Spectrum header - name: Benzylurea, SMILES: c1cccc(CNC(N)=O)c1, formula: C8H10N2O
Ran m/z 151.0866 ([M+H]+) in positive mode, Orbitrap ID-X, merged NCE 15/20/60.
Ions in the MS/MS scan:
strong (>30%): 91.054 [C7H7+]
medium (5-30%): 65.038 73.039 [C2H5N2O+] 151.086 [C8H11N2O+]
